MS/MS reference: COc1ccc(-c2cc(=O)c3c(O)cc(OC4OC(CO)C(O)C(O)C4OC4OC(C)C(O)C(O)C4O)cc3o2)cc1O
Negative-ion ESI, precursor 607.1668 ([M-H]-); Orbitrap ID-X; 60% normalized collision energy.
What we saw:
284.032 <100> (C15H8O6-) | 299.055 <32> (C16H11O6-)
